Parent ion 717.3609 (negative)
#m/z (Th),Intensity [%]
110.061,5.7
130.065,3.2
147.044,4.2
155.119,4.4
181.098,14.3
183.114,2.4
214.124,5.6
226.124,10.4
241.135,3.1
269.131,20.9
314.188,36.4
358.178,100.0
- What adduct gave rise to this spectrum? [2M-H]-
- what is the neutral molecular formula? C19H25N3O4
- Major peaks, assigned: 358.178 C19H24N3O4-; 314.188 C18H24N3O2-; 269.131 C16H17N2O2-
- Molecular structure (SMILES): CN(C)C(=O)N1CCC(C(=O)N2CCc3cccc(C(=O)O)c3C2)CC1
- Instrument: Bruker timsTOF Pro 2
- Collision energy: 60 eV
- CCS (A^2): 262.2
